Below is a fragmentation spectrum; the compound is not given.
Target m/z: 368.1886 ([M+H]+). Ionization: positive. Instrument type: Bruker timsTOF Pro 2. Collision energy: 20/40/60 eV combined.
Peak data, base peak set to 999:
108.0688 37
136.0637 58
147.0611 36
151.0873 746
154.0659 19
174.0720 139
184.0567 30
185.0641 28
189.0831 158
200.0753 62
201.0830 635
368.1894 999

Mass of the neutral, [M+H]+ basis: 368.1886 - 1.0073 = 367.1813 Da
Of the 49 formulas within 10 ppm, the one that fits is C20H22FN5O (+1.3 ppm, RDBE 12).
Proposed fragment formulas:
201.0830 C12H10FN2+, loss of C8H13N3O
200.0753 C12H9FN2+, loss of C8H14N3O
189.0831 C11H10FN2+, loss of C9H13N3O
174.0720 C11H9FN+, loss of C9H14N4O
151.0873 C8H11N2O+, loss of C12H12FN3
Fragment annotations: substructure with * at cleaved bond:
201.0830 *CCc1c(C*)ncn1-c1ccc(F)cc1
200.0753 *CCc1c(C*)ncn1-c1ccc(F)cc1
151.0873 *C(=O)c1cc(C(C)C)n(C)n1
Thus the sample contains 3-[1-(4-fluorophenyl)-1H,4H,5H,6H,7H-imidazo[4,5-c]pyridine-5-carbonyl]-1-methyl-5-(propan-2-yl)-1H-pyrazole (C20H22FN5O), drawn as CC(C)c1cc(C(=O)N2CCc3c(ncn3-c3ccc(F)cc3)C2)nn1C.
